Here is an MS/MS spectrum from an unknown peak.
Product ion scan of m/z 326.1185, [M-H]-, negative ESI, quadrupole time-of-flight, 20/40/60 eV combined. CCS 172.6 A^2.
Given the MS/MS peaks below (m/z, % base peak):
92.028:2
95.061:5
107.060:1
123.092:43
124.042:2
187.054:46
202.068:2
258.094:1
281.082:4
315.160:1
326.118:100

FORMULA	C14H21N3O4S
SMILES	CCn1nc(C)c(S(=O)(=O)NC(COC)c2ccco2)c1C
